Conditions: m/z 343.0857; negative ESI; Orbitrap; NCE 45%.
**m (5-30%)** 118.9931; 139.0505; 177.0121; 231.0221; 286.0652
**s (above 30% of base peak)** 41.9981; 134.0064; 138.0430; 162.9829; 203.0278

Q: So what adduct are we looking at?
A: [M-H]-
Q: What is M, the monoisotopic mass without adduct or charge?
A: 344.0943
Q: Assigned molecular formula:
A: C16H16N4O3S
Q: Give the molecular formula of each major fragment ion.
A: 286.0652 C14H12N3O2S-, 203.0278 C10H7N2OS-, 177.0121 C8H5N2OS-, 139.0505 C6H7N2O2-, 138.0430 C6H6N2O2-, 134.0064 C7H4NS-, 41.9981 CNO-
Q: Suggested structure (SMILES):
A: CN1C(=O)NC2(CCN(C(=O)c3ccc4ncsc4c3)CC2)C1=O
